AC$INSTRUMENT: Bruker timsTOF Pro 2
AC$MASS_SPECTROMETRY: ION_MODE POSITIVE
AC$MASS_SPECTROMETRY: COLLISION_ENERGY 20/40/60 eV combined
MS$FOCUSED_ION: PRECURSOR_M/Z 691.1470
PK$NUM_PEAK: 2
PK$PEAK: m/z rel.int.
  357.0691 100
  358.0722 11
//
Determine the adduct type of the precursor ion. [2M+Na]+. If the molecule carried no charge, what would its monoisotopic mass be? 334.0787. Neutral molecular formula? C16H15FN2O3S.
